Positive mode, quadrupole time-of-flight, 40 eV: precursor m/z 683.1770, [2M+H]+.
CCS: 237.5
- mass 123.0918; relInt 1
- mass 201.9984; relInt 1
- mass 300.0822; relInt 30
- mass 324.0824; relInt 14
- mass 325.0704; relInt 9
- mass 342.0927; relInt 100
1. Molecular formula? C14H16FN3O4S
2. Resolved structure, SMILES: NS(=O)(=O)c1ccc(C(=O)N2C3CCC2CC(=O)NC3)cc1F
